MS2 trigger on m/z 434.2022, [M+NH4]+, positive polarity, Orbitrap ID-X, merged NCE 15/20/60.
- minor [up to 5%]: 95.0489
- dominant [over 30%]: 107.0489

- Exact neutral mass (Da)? 416.1682
- Molecular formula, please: C19H28O10
- Looking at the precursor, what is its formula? C19H32NO10+
- Key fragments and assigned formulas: 107.0489 C7H7O+
- Assigned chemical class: Carbohydrates and carbohydrate conjugates
- What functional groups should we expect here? ester; alcohol; glycoside; benzene ring
- Candidate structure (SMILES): CCC(C)(O)C(O)C(=O)OCc1ccc(OC2OC(CO)C(O)C(O)C2O)cc1
